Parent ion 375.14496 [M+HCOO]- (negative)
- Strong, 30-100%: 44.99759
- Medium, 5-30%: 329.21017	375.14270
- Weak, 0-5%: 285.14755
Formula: C19H22O5
Precursor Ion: C20H23O7-
Fragments: 44.99759 CHO2-
Class: Terpene lactones
Np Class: Terpenoids; Diterpenoids; Colensane and Clerodane diterpenoids
Smiles: CC1=CC(=O)CC2C1(O)CCC(C)C21CC(c2ccoc2)OC1=O
Name: 5'-(furan-3-yl)-4a-hydroxy-4,7-dimethylspiro[5,6,7,8a-tetrahydro-1H-naphthalene-8,3'-oxolane]-2,2'-dione
Reported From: Croton schiedeanus
Instrument: Orbitrap ID-X
Collision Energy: NCE 15%
